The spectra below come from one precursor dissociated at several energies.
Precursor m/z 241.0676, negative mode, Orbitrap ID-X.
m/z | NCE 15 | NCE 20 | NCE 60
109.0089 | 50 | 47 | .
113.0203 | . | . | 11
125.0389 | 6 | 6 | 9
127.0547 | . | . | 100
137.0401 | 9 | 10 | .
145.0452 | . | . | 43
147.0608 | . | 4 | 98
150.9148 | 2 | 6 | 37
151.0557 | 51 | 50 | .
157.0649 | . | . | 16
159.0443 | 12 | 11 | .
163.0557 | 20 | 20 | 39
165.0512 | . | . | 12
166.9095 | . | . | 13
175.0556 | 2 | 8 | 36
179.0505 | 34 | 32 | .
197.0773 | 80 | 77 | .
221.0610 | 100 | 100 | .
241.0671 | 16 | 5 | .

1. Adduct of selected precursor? [M-H]-
2. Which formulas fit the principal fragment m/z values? 221.0610 C12H10FO3-; 197.0773 C11H11F2O-; 179.0505 C10H8FO2-; 175.0556 C11H8FO-; 165.0512 C10H7F2-; 163.0557 C10H8FO-; 159.0443 C10H7O2-; 157.0649 C11H9O-
3. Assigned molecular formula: C12H12F2O3
4. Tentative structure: O=C(O)C1(c2ccc(F)cc2F)CCOCC1
5. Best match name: 4-(2,4-difluorophenyl)oxane-4-carboxylic acid
